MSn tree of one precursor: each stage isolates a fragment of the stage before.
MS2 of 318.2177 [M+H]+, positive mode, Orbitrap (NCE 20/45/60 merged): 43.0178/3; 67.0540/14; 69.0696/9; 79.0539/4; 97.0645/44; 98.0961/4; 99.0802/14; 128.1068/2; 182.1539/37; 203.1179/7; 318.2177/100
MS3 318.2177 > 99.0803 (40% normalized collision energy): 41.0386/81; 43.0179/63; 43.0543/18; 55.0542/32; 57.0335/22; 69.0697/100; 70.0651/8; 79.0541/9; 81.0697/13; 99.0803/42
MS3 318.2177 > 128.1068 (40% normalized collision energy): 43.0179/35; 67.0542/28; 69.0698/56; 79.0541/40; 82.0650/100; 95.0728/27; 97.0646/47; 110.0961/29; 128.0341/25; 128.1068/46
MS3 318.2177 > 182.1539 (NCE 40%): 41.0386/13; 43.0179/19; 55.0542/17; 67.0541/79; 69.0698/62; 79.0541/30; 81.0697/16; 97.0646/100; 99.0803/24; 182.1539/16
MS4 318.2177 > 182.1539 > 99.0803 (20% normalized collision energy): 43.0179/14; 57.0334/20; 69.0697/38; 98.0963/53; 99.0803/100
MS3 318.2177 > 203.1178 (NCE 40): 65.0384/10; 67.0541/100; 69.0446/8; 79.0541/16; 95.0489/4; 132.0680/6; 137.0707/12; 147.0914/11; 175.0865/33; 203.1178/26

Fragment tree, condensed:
C18H28N3O2+ -(C12H17N3O)-> C6H11O+
C18H28N3O2+ -(C11H14N2O)-> C7H14NO+
C18H28N3O2+ -(C7H8N2O)-> C11H20NO+ -(C5H9N)-> C6H11O+
C18H28N3O2+ -(C6H13NO)-> C12H15N2O+
Formula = C18H27N3O2
Smiles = O=c1ccc(C2CC2)nn1C1CCN(CC2CCOCC2)CC1
